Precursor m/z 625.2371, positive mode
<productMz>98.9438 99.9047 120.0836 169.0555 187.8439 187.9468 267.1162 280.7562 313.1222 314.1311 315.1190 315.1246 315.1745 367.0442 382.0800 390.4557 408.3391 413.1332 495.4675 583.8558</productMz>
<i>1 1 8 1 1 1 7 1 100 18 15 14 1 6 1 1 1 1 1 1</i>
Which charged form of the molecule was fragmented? [2M+H]+. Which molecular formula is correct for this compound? C14H20N2O4S. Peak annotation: 267.1162 C13H19N2O2S+. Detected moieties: carboxylic acid; tertiary amine; sulfonamide; benzene ring; pyrrolidine. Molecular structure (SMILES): c1cc(CN2CCCC2(C)C(=O)O)ccc1S(=O)(=O)NC. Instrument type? Bruker timsTOF Pro 2. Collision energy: 40 eV. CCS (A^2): 222.3.
